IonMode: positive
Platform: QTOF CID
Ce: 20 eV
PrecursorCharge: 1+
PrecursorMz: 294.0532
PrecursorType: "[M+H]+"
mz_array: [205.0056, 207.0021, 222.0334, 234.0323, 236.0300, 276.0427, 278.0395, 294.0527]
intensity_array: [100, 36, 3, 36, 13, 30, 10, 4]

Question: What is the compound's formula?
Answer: C14H12ClNO4
Question: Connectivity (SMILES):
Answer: O=C(O)CCNC(=O)c1ccc(-c2ccccc2Cl)o1
